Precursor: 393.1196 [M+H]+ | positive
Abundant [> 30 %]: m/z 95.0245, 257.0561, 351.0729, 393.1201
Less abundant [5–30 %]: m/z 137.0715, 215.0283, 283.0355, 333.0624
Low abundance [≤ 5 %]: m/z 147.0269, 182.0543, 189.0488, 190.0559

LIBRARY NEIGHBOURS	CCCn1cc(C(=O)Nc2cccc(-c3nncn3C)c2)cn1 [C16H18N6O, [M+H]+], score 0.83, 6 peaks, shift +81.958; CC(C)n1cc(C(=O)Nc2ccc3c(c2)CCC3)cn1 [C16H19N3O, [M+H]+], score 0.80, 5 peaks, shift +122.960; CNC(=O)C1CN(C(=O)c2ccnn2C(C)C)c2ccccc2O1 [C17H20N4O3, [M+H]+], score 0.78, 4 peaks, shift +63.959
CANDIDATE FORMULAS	C18H18F2N4O2S (+1.2 ppm), C14H26F2O6S2 (-4.0 ppm), C19H20O9 (+4.1 ppm); 166 CHNOPSFCl formulas within 10 ppm
FORMULA	C18H18F2N4O2S
SMILES	Cc1sc(NC(=O)c2ccnn2C(C)C)nc1-c1ccc(OC(F)F)cc1
INSTRUMENT	Bruker timsTOF Pro 2
COLLISION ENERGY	20/40/60 eV combined
CCS	198.8
